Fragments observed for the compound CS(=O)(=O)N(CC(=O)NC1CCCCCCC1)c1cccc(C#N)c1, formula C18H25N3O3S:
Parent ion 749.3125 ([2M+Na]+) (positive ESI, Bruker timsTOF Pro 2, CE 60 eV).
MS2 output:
S [> 30 %]	386.1511
W [≤ 5 %]	153.0424	209.0375
